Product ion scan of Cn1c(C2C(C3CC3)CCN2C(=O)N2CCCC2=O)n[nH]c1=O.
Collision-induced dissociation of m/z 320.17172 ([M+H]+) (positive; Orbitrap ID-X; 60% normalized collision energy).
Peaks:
strong (>30%): 69.03331 79.05405 81.06973 86.05988 93.06970 100.05038 110.09624 112.05036 130.04971 150.06601 164.08176
medium (5-30%): 55.02900 68.04932 91.05405 95.04900 113.05819 138.06610 151.07382 178.09747 192.11304
